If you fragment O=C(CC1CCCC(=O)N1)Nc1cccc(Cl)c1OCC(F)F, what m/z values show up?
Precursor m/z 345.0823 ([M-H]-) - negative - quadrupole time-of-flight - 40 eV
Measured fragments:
# m/e|Height|Annotation
110.9997|3|
130.0302|36|C8H4NO-
138.0120|8|C7H5ClN-
140.9988|64|
166.0067|100|C8H5ClNO-
167.9861|89|C7H3ClNO2-
186.0119|4|C11H5ClN-
Ion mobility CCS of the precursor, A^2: 176.9
